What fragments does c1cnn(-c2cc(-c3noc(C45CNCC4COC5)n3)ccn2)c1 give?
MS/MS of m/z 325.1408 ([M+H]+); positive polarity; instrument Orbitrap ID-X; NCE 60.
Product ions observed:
42.0338 6
44.0494 100
53.0385 6
55.0541 7
67.0541 4
69.0333 5
82.0649 6
83.0490 9
109.0282 4
117.0572 18
136.0506 10
142.0526 4
143.0603 4
144.0557 6
171.0667 35
186.0775 32
187.0616 58
254.1040 9
280.0837 5
282.0993 9
